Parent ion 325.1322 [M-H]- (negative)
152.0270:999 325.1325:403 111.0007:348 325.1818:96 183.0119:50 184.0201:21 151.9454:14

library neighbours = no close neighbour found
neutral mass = 326.1397
candidate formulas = C14H25ClF2N2S (-0.1 ppm), C16H23ClN2O3 (-0.7 ppm), C10H18N10OS (+2.8 ppm), C14H22N4O3S (-5.5 ppm), C15H20F2N4S (+5.5 ppm); 44 CHNOPSFCl formulas within 10 ppm
formula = C16H23ClN2O3
fragments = 152.0270 C8H7ClN-; 111.0007 C6H4Cl-
groups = methoxy; urea; benzene ring; aryl chloride
smiles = COCC(NC(=O)NCC1CCOCC1)c1ccc(Cl)cc1
instrument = Bruker timsTOF Pro 2
collision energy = stepped 20/40/60 eV
ccs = 182.8
